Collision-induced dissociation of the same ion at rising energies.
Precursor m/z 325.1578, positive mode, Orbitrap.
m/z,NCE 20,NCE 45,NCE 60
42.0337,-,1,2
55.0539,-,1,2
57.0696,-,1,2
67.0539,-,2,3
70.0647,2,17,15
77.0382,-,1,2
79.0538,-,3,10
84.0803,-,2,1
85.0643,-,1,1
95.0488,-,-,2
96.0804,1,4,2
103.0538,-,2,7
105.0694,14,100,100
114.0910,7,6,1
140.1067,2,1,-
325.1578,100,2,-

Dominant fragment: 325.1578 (C16H25N2O3S+) at low energy, 105.0694 (C8H9+) at high energy.
- State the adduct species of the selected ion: [M+H]+
- Write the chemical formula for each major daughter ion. 105.0694 C8H9+, 79.0538 C6H7+, 70.0647 C4H8N+
- MolecularFormula: C16H24N2O3S
- Give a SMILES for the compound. O=S(=O)(CCc1ccccc1)NC1CN(C2CCOCC2)C1
